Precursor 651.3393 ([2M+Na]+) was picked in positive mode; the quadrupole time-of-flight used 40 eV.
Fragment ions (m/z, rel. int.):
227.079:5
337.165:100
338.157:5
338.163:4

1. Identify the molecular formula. C17H22N4O2
2. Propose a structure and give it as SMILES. CCc1ccnc(C(=O)NC(C)c2nc(C3CCCC3)no2)c1
